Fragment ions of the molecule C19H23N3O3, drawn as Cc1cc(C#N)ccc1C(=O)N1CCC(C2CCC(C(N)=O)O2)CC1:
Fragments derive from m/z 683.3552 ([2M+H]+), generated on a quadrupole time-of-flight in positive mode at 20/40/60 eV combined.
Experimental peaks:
picco 144.045: 159
picco 297.161: 118
picco 342.182: 1000
